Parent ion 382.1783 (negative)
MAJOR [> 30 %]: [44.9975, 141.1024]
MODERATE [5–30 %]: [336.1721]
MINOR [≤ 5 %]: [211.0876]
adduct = [M+HCOO]-
formula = C17H24FN3O3
fragments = 336.1721 C17H23FN3O3-
smiles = CCOc1ccc(CNC(=O)N2CCCC(C(=O)NC)C2)cc1F
instrument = Orbitrap ID-X
collision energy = NCE 20%
